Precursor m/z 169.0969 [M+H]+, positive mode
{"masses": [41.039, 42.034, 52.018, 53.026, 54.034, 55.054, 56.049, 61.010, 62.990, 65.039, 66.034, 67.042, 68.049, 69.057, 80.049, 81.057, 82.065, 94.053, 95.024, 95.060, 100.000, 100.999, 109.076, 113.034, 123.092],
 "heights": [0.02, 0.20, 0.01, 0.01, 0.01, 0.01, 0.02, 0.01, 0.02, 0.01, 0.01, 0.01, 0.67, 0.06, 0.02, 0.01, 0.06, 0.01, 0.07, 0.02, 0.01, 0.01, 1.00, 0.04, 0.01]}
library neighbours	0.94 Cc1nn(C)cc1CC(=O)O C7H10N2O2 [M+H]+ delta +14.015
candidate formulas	C8H12N2O2 (-1.5 ppm)
formula	C8H12N2O2
precursor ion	C8H13N2O2+
fragments	109.076 C6H9N2+
neutral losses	C2H4O2 (acetic acid) to 109.076
smiles	Cc1nn(C)cc1CCC(=O)O
instrument	Orbitrap ID-X
collision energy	60% (normalized)
